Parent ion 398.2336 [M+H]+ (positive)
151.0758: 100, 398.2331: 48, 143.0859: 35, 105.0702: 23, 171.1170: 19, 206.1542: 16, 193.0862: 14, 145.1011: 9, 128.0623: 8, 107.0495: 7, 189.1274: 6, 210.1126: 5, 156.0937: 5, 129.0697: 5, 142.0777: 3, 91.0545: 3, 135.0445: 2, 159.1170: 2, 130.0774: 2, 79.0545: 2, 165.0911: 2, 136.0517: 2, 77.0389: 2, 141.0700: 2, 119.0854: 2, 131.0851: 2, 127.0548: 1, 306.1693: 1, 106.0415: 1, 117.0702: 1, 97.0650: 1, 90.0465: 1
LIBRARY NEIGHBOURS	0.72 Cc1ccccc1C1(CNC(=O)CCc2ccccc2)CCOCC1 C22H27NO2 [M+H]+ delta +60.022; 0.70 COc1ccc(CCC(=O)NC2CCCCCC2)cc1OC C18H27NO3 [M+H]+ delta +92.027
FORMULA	C24H31NO4
SMILES	COc1ccc(CCC(=O)NCC2(c3ccc(C)cc3)CCOCC2)cc1OC
NAME	3-(3,4-dimethoxyphenyl)-N-{[4-(4-methylphenyl)oxan-4-yl]methyl}propanamide
INSTRUMENT	Bruker timsTOF Pro 2
COLLISION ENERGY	stepped 20/40/60 eV
CCS	197.9
